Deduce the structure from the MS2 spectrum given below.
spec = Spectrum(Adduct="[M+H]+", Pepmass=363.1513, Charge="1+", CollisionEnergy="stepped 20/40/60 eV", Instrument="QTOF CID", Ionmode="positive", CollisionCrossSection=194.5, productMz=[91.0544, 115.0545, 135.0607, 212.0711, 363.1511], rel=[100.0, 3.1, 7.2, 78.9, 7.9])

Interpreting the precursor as [M+H]+ gives M = 363.1513 - 1.0073, i.e. 362.1440 Da.
With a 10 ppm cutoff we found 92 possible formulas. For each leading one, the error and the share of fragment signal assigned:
C17H22F4N2S +0.1 ppm, 100%
C19H20F2N2O3 -0.5 ppm, 100%
C22H19FN2O2 +2.7 ppm, 100%
C14H18N8O4 -3.0 ppm, 100%
On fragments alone C22H19FN2O2 and C14H18N8O4 are a draw. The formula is C22H19FN2O2 (+2.7 ppm, RDBE 14).
Identify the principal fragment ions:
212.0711 C13H10NO2+, loss of C9H10FN
135.0607 C9H8F+, loss of C13H12N2O2
115.0545 C9H7+, loss of C13H13FN2O2
91.0544 C7H7+, loss of C15H13FN2O2; benzyl/tropylium
Proposed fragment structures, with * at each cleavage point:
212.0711 *C(=O)c1cccn(Cc2ccccc2)c1=O
135.0607 *C1CC1c1cccc(F)c1
115.0545 *c1cccc(C2CC2*)c1
91.0544 *Cc1ccccc1
Note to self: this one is O=C(NC1CC1c1cccc(F)c1)c1cccn(Cc2ccccc2)c1=O, C22H19FN2O2.
